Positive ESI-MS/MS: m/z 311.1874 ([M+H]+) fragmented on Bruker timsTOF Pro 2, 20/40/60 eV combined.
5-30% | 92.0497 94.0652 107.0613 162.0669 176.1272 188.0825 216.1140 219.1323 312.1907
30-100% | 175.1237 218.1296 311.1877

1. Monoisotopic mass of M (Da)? 310.1794
2. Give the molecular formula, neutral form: C18H22N4O
3. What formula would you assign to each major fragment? 218.1296 C12H16N3O+, 216.1140 C12H14N3O+, 175.1237 C11H15N2+, 162.0669 C8H8N3O+, 94.0652 C6H8N+
4. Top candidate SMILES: Cc1cccc(C(=O)NCc2ccc(N3CCCCC3)nc2)n1
